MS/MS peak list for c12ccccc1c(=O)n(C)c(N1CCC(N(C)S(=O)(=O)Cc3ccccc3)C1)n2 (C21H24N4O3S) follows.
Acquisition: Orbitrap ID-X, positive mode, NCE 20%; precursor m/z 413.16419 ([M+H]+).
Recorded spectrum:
**> 30 %** 413.16388, 91.05399
**5–30 %** 349.20207, 228.11321, 257.13953
**≤ 5 %** 335.17551
